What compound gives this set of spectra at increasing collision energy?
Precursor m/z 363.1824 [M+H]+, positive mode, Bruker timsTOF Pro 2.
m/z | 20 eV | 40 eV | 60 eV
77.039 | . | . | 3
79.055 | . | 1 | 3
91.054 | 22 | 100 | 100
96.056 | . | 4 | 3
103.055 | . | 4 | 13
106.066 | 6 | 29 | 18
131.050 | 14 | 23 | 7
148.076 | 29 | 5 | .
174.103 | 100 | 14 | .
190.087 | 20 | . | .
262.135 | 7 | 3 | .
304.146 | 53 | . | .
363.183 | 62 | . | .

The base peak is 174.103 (C10H12N3+) when the collision energy is low and 91.054 (C7H7+) when it is high.
{"formula": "C21H22N4O2", "smiles": "CC(=O)NC(CC(=O)Nc1ccnn1Cc1ccccc1)c1ccccc1"}
